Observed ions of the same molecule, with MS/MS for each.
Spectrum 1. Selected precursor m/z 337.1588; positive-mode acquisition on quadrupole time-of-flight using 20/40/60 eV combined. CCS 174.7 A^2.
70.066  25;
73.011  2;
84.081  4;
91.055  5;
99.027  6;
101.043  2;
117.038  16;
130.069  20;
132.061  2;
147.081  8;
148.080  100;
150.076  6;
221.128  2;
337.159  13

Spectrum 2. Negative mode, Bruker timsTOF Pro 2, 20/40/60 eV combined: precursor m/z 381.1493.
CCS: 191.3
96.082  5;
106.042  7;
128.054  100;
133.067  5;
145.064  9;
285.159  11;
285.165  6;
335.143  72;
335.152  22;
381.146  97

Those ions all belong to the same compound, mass 336.1515 from 337.1588 as [M+H]+, 336.1511 from 381.1493 as [M+HCOO]-.
Formula	C17H24N2O3S
Fragments	from the [M+H]+ precursor, 148.080 C6H14NOS+, 147.081 C10H11O+, 130.069 C6H12NS+, 117.038 C5H9OS+, 70.066 C4H8N+
Smiles	CN(C(=O)NCC1CCOc2ccccc21)C1CCS(=O)CC1
Name	1-[(3,4-dihydro-2H-1-benzopyran-4-yl)methyl]-3-methyl-3-(1-oxo-1lambda4-thian-4-yl)urea
